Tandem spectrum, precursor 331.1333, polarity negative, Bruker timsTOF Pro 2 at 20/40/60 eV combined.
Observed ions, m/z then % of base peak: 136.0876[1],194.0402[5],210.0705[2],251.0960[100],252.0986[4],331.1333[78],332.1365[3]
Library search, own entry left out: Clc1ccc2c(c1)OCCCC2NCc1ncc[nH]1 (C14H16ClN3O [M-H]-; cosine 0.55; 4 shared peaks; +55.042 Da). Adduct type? [M-H]-. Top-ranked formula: C17H21ClN4O. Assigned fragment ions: 251.0960 C13H16ClN2O-. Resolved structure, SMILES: CCC(NC(=O)CN1CCn2cncc2C1)c1ccc(Cl)cc1.
